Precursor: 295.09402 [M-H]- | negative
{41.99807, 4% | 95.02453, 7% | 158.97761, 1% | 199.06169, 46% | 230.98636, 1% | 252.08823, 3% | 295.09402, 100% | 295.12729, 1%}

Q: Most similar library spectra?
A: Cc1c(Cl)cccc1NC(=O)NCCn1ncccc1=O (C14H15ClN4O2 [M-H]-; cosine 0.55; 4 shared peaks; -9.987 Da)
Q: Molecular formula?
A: C14H12N6O2
Q: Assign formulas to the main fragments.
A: 199.06169 C10H7N4O-, 95.02453 C4H3N2O-, 41.99807 CNO-
Q: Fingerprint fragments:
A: 41.99807 = cyanate
Q: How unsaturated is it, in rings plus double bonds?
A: 12
Q: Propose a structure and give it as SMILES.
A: Cc1nc(-c2cccc(NC(=O)c3ccc(=O)[nH]n3)c2)n[nH]1
Q: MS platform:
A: Orbitrap ID-X
Q: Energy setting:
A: NCE 20
